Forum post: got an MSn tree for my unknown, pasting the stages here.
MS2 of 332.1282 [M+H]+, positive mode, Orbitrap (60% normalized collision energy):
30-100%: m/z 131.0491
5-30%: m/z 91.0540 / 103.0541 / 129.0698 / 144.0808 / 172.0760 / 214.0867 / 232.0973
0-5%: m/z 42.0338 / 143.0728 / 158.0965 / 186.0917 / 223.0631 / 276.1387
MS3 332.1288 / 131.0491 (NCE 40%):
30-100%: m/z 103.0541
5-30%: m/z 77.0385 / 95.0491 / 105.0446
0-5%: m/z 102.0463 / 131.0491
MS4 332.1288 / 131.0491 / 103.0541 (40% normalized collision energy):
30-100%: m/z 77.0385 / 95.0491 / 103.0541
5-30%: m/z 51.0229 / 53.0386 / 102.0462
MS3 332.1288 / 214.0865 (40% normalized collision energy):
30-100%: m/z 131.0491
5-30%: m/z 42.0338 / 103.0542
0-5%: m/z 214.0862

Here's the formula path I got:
C21H18NO3+, minus C12H11NO2 gives C9H7O+, minus CO gives C8H7+
C21H18NO3+, minus C8H6O gives C13H12NO2+
1. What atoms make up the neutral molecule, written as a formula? C21H17NO3
2. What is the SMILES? O=C1CC(c2ccccc2)Cc2[nH]c(=O)c(-c3ccccc3)c(O)c21
